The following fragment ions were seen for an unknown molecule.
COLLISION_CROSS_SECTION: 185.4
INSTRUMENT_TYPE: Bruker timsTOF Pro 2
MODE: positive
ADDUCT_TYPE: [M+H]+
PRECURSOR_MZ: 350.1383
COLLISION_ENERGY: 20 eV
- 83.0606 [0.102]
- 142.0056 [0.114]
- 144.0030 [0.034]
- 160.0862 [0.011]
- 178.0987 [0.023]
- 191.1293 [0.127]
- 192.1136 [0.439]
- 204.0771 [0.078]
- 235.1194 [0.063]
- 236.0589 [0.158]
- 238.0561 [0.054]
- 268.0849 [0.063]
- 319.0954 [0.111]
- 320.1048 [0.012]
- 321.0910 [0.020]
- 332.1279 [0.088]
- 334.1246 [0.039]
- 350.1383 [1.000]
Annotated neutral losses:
H2O (water) to 332.1279, CH5N (methylamine) to 319.0954
Which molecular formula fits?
C16H20ClN5O2
Structure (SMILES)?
c1c(Cl)cc(C(=O)NC2CCC(=O)N(C)C2c2nccn2C)n1C
